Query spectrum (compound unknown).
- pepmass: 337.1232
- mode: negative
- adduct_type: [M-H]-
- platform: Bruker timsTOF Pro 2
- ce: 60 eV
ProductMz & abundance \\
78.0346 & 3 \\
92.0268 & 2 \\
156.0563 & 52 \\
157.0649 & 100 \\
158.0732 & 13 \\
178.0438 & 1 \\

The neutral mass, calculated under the [M-H]- assumption, is 337.1232 + 1.0073 = 338.1305 Da.
Taking C19H19ClN4 from the 65 candidates at 10 ppm (+1.9 ppm error, RDBE 12).
Here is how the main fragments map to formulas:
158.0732 C9H8N3-, loss of C10H10ClN
157.0649 C9H7N3-, loss of C10H11ClN
156.0563 C9H6N3-, loss of C10H12ClN
Which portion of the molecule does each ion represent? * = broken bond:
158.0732 *C(c1cccnc1)c1ncc[nH]1
157.0649 *C(c1cccnc1)c1ncc[nH]1
156.0563 *C(c1cccnc1)c1ncc[nH]1
Formula C19H19ClN4 - structure Clc1ccc(C2(CNC(c3cccnc3)c3ncc[nH]3)CC2)cc1.
